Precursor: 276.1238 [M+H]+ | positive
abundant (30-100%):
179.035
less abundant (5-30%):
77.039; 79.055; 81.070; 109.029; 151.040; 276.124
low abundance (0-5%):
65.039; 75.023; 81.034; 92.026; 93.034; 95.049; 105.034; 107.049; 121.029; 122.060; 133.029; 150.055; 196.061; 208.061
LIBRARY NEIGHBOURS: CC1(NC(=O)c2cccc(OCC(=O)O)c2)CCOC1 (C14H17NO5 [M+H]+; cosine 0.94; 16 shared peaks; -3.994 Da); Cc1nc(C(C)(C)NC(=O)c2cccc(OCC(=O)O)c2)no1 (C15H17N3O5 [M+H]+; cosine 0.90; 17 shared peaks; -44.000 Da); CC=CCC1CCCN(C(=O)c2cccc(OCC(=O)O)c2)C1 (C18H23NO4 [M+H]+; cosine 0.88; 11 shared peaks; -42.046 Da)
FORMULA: C15H17NO4
SMILES: O=C(O)COc1cccc(C(=O)NCC2CC=CC2)c1
INSTRUMENT: Bruker timsTOF Pro 2
COLLISION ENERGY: 20/40/60 eV combined
CCS: 165.6
